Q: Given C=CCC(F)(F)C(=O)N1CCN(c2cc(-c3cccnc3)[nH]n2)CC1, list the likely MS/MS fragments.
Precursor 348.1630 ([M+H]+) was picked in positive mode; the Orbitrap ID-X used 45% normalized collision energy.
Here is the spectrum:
strong (>30%): 187.0978 [C10H11N4+] 227.1170
medium (5-30%): 348.1639 [C17H20F2N5O+] 173.0823 [C9H9N4+] 214.1093 [C11H12N5+] 256.1198 [C13H14N5O+] 305.1217 [C15H15F2N4O+] 118.0648
